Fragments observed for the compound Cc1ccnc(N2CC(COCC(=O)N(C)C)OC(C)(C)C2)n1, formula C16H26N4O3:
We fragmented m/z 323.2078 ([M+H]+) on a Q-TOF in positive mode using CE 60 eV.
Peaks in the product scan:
data <- data.frame(mz = c(77.0391, 80.0500, 86.0605, 93.0451, 95.0605, 110.0718, 121.0766, 122.0716, 134.0717, 136.0876, 146.0734, 147.0827, 148.0873, 160.0873, 161.0942, 162.1015, 174.1029, 176.1184, 186.1027, 188.1184),
  intensity = c(10, 20, 11, 100, 15, 29, 11, 86, 36, 15, 21, 21, 79, 46, 24, 9, 9, 43, 10, 9),
  label = c("C6H5+", "C5H6N+", "C4H8NO+", "C5H5N2+", "C5H7N2+", "C5H8N3+", "C7H9N2+", "C6H8N3+", "C7H8N3+", "C7H10N3+", "C8H8N3+", NA, "C8H10N3+", "C9H10N3+", NA, "C9H12N3+", "C10H12N3+", "C10H14N3+", "C11H12N3+", "C11H14N3+"))
Collision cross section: 174.8
